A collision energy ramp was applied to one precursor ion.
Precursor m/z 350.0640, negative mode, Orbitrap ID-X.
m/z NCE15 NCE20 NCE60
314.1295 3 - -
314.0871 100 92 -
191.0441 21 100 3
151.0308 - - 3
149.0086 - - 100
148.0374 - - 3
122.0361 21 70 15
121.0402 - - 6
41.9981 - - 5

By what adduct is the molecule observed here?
[M+Cl]-
Fragment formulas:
314.0871 C12H11F3N5O2-, 191.0441 C7H6F3N2O-, 122.0361 C5H4N3O-
What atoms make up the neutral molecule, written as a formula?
C12H12F3N5O2
Structure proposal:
c1(C(F)(F)F)ccc(=O)n(C(C)C(=O)Nc2cc(C)[nH]n2)n1
